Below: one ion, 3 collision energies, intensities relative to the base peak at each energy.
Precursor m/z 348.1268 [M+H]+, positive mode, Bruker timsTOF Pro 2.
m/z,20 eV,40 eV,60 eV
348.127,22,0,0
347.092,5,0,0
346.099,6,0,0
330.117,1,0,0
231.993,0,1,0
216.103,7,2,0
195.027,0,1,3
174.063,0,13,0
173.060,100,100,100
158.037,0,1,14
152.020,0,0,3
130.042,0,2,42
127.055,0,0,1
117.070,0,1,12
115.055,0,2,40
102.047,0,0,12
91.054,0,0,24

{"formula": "C18H21NO4S", "smiles": "CCc1ccc2occ(C(=O)N3CCS(=O)(=O)CC3C3CC3)c2c1"}
